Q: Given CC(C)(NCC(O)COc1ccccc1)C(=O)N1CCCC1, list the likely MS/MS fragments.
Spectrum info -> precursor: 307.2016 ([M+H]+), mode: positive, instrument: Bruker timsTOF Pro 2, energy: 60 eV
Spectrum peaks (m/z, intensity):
70.0661 : 400 "C4H8N+" | 77.0395 : 999 "C6H5+" | 79.0551 : 257 "C6H7+" | 80.0500 : 28 "C5H6N+" | 81.0585 : 23 "C5H7N+" | 82.0661 : 39 "C5H8N+" | 84.0816 : 21 "C5H10N+" | 94.0422 : 35 "C6H6O+" | 96.0815 : 94 "C6H10N+" | 98.0968 : 77 "C6H12N+" | 100.0765 : 85 "C5H10NO+" | 103.0548 : 69 "C8H7+" | 105.0706 : 359 "C8H9+" | 107.0495 : 225 "C7H7O+" | 112.1125 : 78 "C7H14N+" | 114.0922 : 153 "C6H12NO+" | 133.0654 : 58 "C9H9O+"
Ion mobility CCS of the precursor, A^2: 177.1
